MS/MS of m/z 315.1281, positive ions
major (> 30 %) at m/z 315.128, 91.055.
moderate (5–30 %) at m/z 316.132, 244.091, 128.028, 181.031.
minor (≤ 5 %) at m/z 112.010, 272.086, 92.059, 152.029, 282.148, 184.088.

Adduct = [M+H]+
Formula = C16H18N4OS
Smiles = CN1CCC(Nc2cncc(SCc3ccccc3)n2)C1=O
Name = 3-{[6-(benzylsulfanyl)pyrazin-2-yl]amino}-1-methylpyrrolidin-2-one
Instrument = Bruker timsTOF Pro 2
Collision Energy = stepped 20/40/60 eV
Ccs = 179.9
